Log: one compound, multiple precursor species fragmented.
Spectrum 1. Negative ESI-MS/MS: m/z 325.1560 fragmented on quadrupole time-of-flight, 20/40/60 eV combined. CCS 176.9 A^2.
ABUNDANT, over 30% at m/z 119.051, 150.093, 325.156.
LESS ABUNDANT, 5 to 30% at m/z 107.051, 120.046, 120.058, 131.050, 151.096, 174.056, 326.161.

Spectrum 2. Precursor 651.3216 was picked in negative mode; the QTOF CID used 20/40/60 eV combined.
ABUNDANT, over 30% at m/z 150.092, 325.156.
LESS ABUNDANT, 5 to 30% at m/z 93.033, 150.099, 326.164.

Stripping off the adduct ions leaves 326.1633 from 325.1560 as [M-H]-; 326.1644 from 651.3216 as [2M-H]-.
{"formula": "C19H22N2O3", "fragments": "from the [2M-H]- precursor, 325.156 C19H21N2O3-, 150.092 C9H12NO-, 93.033 C6H5O-", "smiles": "O=C(NC1COc2ccc(C)cc21)N(C)C(C)c1cccc(O)c1"}
